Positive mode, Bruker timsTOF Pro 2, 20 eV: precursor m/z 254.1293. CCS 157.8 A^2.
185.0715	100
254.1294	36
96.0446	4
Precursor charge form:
[M+H]+
Top-ranked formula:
C15H15N3O
Any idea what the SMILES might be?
C#CCN(C)C(=O)c1cn(C)nc1-c1ccccc1
